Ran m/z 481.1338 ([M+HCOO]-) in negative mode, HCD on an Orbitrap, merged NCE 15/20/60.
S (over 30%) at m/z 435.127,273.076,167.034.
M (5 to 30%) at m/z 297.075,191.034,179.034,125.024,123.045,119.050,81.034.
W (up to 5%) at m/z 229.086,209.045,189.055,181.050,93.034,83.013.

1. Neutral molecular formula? C21H24O10
2. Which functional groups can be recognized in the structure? ketone; phenol; alcohol; glycoside; benzene ring
3. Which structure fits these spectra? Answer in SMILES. O=C(CCc1ccc(O)cc1)c1c(O)cc(OC2OC(CO)C(O)C(O)C2O)cc1O
4. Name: Trilobatin
